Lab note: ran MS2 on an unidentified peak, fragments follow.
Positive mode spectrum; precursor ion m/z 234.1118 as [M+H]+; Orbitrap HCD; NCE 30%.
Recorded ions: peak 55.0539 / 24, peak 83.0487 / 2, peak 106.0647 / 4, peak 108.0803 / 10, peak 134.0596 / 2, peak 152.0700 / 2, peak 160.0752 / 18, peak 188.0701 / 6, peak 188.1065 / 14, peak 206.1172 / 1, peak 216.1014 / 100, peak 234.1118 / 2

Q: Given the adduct [M+H]+, what is the neutral mass? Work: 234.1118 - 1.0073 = 233.1045 Da.
Considering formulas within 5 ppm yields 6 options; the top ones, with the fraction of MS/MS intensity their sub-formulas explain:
C7H16N5O2P +1.6 ppm, 36%
C13H15NO3 -2.9 ppm, 100%
C6H12FN7O2 +3.7 ppm, 37%
The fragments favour C13H15NO3 (-2.9 ppm; RDBE 7).
Sub-formulas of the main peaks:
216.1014 C13H14NO2+, loss of water (H2O)
188.1065 C12H14NO+, loss of formic acid (or H2O + CO) (CH2O2)
160.0752 C10H10NO+, loss of C3H6O2
108.0803 C7H10N+, loss of C6H6O3
55.0539 C4H7+, loss of C9H9NO3
Portions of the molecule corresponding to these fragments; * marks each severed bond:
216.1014 *C(=O)c1cc(NC(=O)C2CCC2)ccc1C
188.1065 *c1cc(NC(=O)C2CCC2)ccc1C
108.0803 *Nc1ccc(C)c(*)c1
55.0539 *C1CCC1
Our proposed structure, Cc1ccc(NC(=O)C2CCC2)cc1C(=O)O, matches the formula C13H15NO3.
